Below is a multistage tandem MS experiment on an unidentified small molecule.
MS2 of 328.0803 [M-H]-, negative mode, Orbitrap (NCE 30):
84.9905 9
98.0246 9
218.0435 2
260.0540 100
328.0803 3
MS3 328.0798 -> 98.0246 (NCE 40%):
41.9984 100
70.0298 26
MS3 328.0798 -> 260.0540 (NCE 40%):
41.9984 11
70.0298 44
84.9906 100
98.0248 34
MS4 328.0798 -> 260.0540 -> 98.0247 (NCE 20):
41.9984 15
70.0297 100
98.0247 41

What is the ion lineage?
C15H13F3NO4- -(C11H9F3O2)-> C4H4NO2-
C15H13F3NO4- -(C4H4O)-> C11H9F3NO3- -(C7H5F3O)-> C4H4NO2-
formula	C15H14F3NO4
smiles	c1coc(C(C)(O)CNC(=O)c2ccc(OC(F)(F)F)cc2)c1
